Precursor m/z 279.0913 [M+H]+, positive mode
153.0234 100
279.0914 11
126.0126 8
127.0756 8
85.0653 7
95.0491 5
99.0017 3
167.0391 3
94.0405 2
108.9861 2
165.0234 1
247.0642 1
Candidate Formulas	C12H14N4O2S (+1.0 ppm), C19H15Cl (-7.9 ppm), C8H16F2O8 (+9.7 ppm); 37 CHNOPSFCl formulas within 10 ppm
Formula	C12H14N4O2S
Groups	ester; methoxy; thioether; imidazole; pyrimidine
Smiles	COC(=O)CC1(CSc2nc3ncncc3[nH]2)CC1
Instrument	Bruker timsTOF Pro 2
Collision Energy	20/40/60 eV combined
Ccs	162.6
